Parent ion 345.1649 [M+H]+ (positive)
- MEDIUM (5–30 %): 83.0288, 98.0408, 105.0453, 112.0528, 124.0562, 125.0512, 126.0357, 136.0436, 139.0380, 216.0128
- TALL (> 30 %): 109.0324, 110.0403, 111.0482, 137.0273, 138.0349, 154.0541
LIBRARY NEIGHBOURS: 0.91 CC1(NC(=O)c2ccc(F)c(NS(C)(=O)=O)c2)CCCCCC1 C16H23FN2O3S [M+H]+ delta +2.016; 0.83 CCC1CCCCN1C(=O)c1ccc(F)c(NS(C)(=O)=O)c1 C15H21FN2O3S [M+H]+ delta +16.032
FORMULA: C16H25FN2O3S
FRAGMENTS: 216.0128 C8H7FNO3S+, 138.0349 C7H5FNO+, 110.0403 C6H5FN+
RDBE: 5
SMILES: CC(C)CN(CC(C)C)C(=O)c1ccc(F)c(NS(C)(=O)=O)c1
NAME: 4-fluoro-3-methanesulfonamido-N,N-bis(2-methylpropyl)benzamide
INSTRUMENT: Bruker timsTOF Pro 2
COLLISION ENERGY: 60 eV
CCS: 181.1
